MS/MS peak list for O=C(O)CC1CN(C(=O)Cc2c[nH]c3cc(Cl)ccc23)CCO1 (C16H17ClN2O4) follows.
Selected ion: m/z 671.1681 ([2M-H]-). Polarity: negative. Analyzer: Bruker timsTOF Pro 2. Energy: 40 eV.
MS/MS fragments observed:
mz,intensity,formula
144.0667,5,C6H10NO3-
190.0063,8,C10H5ClNO-
291.0907,7,C15H16ClN2O2-
335.0797,100,C16H16ClN2O4-
